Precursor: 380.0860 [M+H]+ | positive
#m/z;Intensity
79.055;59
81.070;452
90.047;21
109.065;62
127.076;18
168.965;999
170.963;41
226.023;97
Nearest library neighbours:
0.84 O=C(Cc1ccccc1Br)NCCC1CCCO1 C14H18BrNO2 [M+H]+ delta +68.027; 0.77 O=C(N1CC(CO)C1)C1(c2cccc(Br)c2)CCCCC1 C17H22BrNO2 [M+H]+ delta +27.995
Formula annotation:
C18H22BrNO3
Write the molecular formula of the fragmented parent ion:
C18H23BrNO3+
Propose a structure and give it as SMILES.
O=C(O)C1CCC(C(=O)N(Cc2cccc(Br)c2)C2CC2)CC1
Compound:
4-{[(3-bromophenyl)methyl](cyclopropyl)carbamoyl}cyclohexane-1-carboxylic acid
Instrument:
Bruker timsTOF Pro 2
Which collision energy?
40 eV
Collision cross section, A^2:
185.6
